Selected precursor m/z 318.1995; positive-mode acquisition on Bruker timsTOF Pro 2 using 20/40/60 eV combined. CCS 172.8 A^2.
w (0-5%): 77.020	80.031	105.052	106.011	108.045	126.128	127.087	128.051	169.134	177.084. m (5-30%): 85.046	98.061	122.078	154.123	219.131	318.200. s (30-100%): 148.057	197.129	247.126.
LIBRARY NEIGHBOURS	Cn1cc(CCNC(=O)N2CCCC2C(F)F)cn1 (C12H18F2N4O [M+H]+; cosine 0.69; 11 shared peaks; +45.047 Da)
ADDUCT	[M+H]+
FORMULA	C15H25F2N3O2
NEUTRAL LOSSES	C4H9N (pyrrolidine) to 247.126
SMILES	CC(C)(CNC(=O)N1CCCC1C(F)F)C(=O)N1CCCC1
